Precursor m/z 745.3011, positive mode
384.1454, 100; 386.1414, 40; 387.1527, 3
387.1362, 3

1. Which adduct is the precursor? [2M+Na]+
2. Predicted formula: C19H24ClN3O2
3. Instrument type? Bruker timsTOF Pro 2
4. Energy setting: 20 eV
5. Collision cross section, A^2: 276.5
